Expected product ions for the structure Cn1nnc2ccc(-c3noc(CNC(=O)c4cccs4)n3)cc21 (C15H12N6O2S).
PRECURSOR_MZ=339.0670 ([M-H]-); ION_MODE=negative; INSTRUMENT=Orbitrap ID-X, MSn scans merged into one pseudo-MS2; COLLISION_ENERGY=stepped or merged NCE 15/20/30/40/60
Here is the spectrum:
339.066 32 C15H11N6O2S-
181.007 100
153.996 6
138.001 16 C6H4NOS-
126.002 20 C5H4NOS-
110.007 4 C5H4NS-
97.004 37
82.996 27 C4H3S-
56.980 3
41.998 83 CNO-
